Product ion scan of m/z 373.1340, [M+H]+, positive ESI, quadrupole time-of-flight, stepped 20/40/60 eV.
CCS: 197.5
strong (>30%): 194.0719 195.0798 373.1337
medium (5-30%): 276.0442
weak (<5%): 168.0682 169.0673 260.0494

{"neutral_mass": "372.1256", "formula": "C18H20N4O3S", "groups": "sulfonamide; benzene ring; morpholine; imidazole; pyrimidine", "smiles": "O1C(C)CN(S(=O)(=O)c2cccc(-c3cn4cccnc4n3)c2)CC1C"}
